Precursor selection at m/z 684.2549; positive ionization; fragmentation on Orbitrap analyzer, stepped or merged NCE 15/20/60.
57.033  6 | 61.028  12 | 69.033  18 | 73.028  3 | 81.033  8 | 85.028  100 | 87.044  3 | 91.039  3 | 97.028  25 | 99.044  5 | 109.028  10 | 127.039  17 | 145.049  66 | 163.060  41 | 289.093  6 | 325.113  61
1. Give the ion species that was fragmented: [M+NH4]+
2. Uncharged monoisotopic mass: 666.2219
3. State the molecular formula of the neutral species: C24H42O21
4. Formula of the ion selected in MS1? C24H46NO21+
5. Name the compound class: Carbohydrates and carbohydrate conjugates
6. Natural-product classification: Carbohydrates; Saccharides
7. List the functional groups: alcohol; glycoside
8. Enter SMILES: OCC1OC(OCC2OC(OCC3OC(OCC4OC(O)C(O)C(O)C4O)C(O)C(O)C3O)C(O)C(O)C2O)C(O)C(O)C1O
9. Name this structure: Isomaltotetraose
10. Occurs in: Lentinula edodes
